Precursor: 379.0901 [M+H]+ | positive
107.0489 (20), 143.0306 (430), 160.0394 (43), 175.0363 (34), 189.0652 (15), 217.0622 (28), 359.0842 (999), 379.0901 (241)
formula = C18H13F3N2O4
smiles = c1cc2c(cc1NC(=O)COc1ccc(C(F)(F)F)cc1)C(=O)N(C)C2=O
instrument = Bruker timsTOF Pro 2
collision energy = 20 eV
ccs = 192.9
